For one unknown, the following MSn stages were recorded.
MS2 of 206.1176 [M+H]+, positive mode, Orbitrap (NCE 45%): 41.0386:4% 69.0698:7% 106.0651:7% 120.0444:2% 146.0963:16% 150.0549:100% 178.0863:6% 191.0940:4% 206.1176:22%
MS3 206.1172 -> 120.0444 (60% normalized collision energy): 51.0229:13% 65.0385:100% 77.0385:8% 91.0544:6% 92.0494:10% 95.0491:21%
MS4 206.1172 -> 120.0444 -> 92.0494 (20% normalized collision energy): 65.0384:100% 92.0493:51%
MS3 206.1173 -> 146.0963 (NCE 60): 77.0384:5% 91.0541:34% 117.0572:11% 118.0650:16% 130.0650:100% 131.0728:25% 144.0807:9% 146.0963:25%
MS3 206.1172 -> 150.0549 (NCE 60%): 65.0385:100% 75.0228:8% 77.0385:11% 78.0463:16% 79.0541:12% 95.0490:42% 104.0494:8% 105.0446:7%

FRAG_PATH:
C12H16NO2+ -(C5H10O)-> C7H6NO+ -(CO)-> C6H6N+
C12H16NO2+ -(C2H4O2)-> C10H12N+
C12H16NO2+ -(C4H8)-> C8H8NO2+
{"formula": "C12H15NO2", "smiles": "O=C(O)c1ccc(N2CCCCC2)cc1"}
